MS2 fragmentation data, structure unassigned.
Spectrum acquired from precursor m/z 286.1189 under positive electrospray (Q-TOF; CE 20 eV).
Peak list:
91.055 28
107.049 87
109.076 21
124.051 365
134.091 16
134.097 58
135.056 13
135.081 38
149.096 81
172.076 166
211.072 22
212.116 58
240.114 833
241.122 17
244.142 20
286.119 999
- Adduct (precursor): [M+H]+
- Monoisotopic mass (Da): 285.1113
- Precursor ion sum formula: C15H16N3O3+
- Key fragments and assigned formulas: 240.114 C14H14N3O+, 172.076 C11H10NO+, 149.096 C10H13O+, 124.051 C5H6N3O+, 107.049 C7H7O+
- m/z 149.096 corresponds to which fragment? C10H13O+
- Parent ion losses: CH2O2 (formic acid (or H2O + CO)) to 240.114
- Deduce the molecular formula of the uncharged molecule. C15H15N3O3
- Calculate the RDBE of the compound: 10
- What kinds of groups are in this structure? carboxylic acid; amide; benzene ring
- SMILES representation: CCC(NC(=O)c1ccnnc1)(C(=O)O)c1ccccc1
